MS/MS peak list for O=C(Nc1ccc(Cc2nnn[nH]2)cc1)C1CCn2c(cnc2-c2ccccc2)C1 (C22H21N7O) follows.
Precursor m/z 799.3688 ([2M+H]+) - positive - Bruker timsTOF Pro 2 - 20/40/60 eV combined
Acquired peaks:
mz, height
400.1882, 100
372.1826, 23
344.1769, 20
330.1585, 7
106.0650, 7
Collision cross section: 273.4
